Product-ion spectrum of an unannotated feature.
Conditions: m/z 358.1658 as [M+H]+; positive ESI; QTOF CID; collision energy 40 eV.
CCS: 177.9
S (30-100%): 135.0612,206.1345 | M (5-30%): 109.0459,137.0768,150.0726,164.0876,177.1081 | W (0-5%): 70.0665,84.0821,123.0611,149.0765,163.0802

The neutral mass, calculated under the [M+H]+ assumption, is 358.1658 - 1.0073 = 357.1585 Da.
Even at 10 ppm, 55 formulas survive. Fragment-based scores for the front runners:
C17H24FNO6 -0.7 ppm, 100%
C13H21ClFN9 -2.0 ppm, 100%
C16H19F4N5 +2.4 ppm, 100%
C18H20FN5O2 -4.4 ppm, 100%
C13H20FN7O4 +6.8 ppm, 100%
Tie-break: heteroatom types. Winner C16H19F4N5 (+2.4 ppm, RDBE 8); runner-up C17H24FNO6 needs more element kinds.
Taking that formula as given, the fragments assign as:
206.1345 C13H17FN+, loss of C3H3F3N4
177.1081 C12H14F+, loss of C4H6F3N5
164.0876 C10H11FN+, loss of C6H9F3N4
150.0726 C9H9FN+, loss of C7H11F3N4
137.0768 C9H10F+, loss of C7H10F3N5
135.0612 C9H8F+, loss of C7H12F3N5
109.0459 C7H6F+, loss of C9H14F3N5; fluorobenzyl
70.0665 C4H8N+, loss of C12H12F4N4; pyrrolinium (proline/pyrrolidine immonium)
Bond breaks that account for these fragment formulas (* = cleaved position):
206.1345 *CN1CCC(c2ccccc2F)C1(C)C
177.1081 *CCC(c1ccccc1F)C(*)(C)C
137.0768 *CCC(*)c1ccccc1F
135.0612 *CCC(*)c1ccccc1F
The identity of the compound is CC1(C)C(c2ccccc2F)CCN1Cc1nnnn1CC(F)(F)F, formula C16H19F4N5.
